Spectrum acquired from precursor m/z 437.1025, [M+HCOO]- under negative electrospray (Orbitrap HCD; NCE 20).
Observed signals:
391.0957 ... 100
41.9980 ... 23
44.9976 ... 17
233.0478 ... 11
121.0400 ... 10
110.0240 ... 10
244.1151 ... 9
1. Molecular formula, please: C21H17ClN4O2
2. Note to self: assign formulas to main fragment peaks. 391.0957 C21H16ClN4O2-; 233.0478 C12H10ClN2O-; 41.9980 CNO-
3. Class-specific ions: 41.9980 = cyanate
4. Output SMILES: O=C(NCc1cccc(Cl)c1)c1cccn1Cc1nc(-c2ccccc2)no1
